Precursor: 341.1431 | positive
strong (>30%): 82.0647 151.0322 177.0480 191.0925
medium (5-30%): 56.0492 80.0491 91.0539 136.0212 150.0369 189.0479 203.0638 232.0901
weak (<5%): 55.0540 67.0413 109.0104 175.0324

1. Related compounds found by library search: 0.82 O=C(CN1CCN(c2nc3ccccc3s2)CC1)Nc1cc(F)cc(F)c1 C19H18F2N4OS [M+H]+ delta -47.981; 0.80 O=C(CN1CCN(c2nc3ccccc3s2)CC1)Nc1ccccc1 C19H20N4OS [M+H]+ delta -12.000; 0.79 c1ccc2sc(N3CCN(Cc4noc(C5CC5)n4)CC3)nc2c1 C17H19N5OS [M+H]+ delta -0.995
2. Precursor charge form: [M+H]+
3. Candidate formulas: C18H20N4OS (+0.1 ppm), C18H26ClO2P (-0.2 ppm), C13H15F3N8 (-4.0 ppm); 30 CHNOPSFCl formulas within 5 ppm
4. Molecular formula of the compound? C18H20N4OS
5. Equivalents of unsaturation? 11
6. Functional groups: tertiary amine; benzene ring; piperazine; thiazole
7. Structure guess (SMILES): C1CC1c1cc(CN2CCN(c3nc4ccccc4s3)CC2)no1
8. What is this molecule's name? 2-{4-[(5-cyclopropyl-1,2-oxazol-3-yl)methyl]piperazin-1-yl}-1,3-benzothiazole
9. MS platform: Orbitrap ID-X
10. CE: 60% (normalized)
